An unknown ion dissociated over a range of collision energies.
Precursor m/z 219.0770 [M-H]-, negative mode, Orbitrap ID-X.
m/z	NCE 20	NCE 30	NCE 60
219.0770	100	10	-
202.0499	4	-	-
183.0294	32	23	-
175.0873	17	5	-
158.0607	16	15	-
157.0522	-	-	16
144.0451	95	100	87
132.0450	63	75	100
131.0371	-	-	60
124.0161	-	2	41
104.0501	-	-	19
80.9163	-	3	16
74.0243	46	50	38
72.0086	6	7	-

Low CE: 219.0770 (C11H11N2O3-) most intense. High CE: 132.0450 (C8H6NO-) most intense.
FRAGMENTS: 175.0873 C10H11N2O-; 158.0607 C10H8NO-; 157.0522 C10H7NO-; 144.0451 C9H6NO-; 132.0450 C8H6NO-; 131.0371 C8H5NO-; 104.0501 C7H6N-; 74.0243 C2H4NO2-
FORMULA: C11H12N2O3
CLASS: Tryptamines and derivatives
SMILES: C(N)(Cc1c[nH]c2ccc(O)cc12)C(=O)O
NAME: 5-hydroxy-L-tryptophan
